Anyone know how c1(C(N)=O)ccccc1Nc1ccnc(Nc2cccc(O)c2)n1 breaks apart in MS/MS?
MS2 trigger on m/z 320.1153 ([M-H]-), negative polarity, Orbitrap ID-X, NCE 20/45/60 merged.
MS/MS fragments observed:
320.1139 | 100%
133.0404 | 64%
201.0777 | 16%
41.9982 | 10%
92.0138 | 5%
302.1035 | 5%
277.1085 | 4%
92.0251 | 4%
65.0141 | 3%
160.0515 | 3%
159.0562 | 3%
303.0876 | 3%
211.0620 | 2%
